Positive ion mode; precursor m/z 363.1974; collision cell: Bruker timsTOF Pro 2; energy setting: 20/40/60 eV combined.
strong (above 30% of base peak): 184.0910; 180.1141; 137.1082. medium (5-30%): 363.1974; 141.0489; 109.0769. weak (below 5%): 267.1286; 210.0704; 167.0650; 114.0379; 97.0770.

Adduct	[M+H]+
Formula	C17H26N6OS
Smiles	s1cc(C)nc1N1CCN(C(=O)NCCCn2nc(C)cc2C)CC1
